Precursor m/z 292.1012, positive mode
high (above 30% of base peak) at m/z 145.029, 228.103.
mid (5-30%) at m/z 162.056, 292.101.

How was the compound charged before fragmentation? [M+H]+. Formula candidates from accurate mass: C10H20F3NOS2 (+0.3 ppm), C15H17NO3S (+3.5 ppm), C12H16ClF2N3O (-3.7 ppm), C13H14FN5S (-5.1 ppm), C11H17NO8 (-5.1 ppm); 33 CHNOPSFCl formulas within 10 ppm. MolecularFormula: C15H17NO3S. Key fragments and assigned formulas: 228.103 C14H14NO2+; 162.056 C9H8NO2+; 145.029 C9H5O2+. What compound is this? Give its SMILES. CS(=O)C1(CNC(=O)c2cc3ccccc3o2)CCC1. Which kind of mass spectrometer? Bruker timsTOF Pro 2. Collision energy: 20 eV. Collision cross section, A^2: 166.8.
